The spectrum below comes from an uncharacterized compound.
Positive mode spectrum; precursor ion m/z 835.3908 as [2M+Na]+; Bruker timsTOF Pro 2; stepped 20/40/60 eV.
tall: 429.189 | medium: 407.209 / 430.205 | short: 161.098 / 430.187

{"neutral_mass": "406.2005", "precursor_ion": "C46H52N8NaO6+", "formula": "C23H26N4O3", "groups": "amide; methoxy; benzene ring; pyridine; pyrazole", "smiles": "CCc1c(C(=O)N2CC(Cc3cc(OC)cc(OC)c3)C2)cnn1-c1ccccn1", "name": "2-(4-{3-[(3,5-dimethoxyphenyl)methyl]azetidine-1-carbonyl}-5-ethyl-1H-pyrazol-1-yl)pyridine"}
